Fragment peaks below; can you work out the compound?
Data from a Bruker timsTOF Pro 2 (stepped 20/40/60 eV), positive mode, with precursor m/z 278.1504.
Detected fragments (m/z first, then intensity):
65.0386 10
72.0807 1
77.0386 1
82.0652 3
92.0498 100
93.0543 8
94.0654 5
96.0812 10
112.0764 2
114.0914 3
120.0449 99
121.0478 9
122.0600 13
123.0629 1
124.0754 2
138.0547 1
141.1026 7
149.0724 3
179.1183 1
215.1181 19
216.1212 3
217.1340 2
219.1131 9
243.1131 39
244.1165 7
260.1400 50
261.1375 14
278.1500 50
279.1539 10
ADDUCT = [M+H]+
NEUTRAL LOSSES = H2O (water) to 260.1400
FORMULA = C14H19N3O3
SMILES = Cc1cncc(C(=O)N2CCCC(O)(CC(N)=O)C2)c1
